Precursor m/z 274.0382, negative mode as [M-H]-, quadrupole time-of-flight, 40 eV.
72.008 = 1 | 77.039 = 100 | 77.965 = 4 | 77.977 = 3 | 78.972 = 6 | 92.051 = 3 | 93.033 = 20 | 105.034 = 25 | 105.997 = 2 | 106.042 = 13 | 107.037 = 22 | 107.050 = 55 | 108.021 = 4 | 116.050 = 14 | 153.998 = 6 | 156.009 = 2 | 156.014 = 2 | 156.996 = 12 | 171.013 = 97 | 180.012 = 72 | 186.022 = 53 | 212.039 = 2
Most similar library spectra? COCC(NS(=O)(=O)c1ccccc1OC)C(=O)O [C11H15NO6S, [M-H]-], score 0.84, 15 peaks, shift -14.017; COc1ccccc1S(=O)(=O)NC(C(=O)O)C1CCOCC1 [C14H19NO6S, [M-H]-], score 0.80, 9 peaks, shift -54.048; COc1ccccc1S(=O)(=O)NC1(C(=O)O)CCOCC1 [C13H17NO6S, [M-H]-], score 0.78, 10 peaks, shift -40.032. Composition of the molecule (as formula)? C10H13NO6S. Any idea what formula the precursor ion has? C10H12NO6S-. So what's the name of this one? (2R)-3-hydroxy-2-(2-methoxybenzenesulfonamido)propanoic acid. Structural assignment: COc1ccccc1S(=O)(=O)NC(CO)C(=O)O.
